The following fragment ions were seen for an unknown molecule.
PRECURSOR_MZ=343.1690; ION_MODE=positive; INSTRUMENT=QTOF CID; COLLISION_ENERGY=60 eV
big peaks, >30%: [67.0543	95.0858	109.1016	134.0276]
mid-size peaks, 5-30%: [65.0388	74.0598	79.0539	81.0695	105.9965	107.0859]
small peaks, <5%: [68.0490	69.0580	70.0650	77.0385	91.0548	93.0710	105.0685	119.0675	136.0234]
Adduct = [M+H]+
Neutral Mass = 342.1613
Formula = C16H26N2O4S
Rdbe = 5
Smiles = CNC(=O)CC1CS(=O)(=O)CCN1C(=O)CC1CC2CCC1C2
Name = 2-[4-(2-{bicyclo[2.2.1]heptan-2-yl}acetyl)-1,1-dioxo-1lambda6-thiomorpholin-3-yl]-N-methylacetamide
